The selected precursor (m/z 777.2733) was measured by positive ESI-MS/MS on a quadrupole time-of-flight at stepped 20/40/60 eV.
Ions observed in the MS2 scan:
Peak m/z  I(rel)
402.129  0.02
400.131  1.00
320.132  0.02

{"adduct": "[2M+Na]+", "formula": "C18H23N3O4S"}
